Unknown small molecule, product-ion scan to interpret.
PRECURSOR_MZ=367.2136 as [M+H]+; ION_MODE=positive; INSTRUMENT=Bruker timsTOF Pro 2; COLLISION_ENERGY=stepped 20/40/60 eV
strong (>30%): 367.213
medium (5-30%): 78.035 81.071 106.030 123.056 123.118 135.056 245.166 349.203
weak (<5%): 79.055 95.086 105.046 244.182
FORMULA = C21H26N4O2
SMILES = CC1CC(C)(C)C(CNC(=O)c2ccccn2)C1NC(=O)c1ccccn1
NAME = N-{[2,2,4-trimethyl-5-(pyridine-2-amido)cyclopentyl]methyl}pyridine-2-carboxamide
